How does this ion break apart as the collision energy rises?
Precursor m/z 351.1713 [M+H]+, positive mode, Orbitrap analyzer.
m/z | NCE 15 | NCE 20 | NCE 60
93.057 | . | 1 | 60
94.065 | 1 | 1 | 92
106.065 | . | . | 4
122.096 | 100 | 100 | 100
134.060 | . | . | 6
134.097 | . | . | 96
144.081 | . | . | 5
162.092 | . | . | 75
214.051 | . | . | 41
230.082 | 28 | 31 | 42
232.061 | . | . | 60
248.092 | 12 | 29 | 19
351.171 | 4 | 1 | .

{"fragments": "230.082 C13H12NO3+, 214.051 C12H8NO3+, 162.092 C10H12NO+, 122.096 C8H12N+, 94.065 C6H8N+, 93.057 C6H7N+", "formula": "C21H22N2O3", "class": "Benzenoids > Benzene and substituted derivatives > Anilides", "smiles": "CCc1cccc2c1c(O)c(C(=O)N(CC)c1ccccc1)c(=O)n2C", "name": "Paquinimod"}
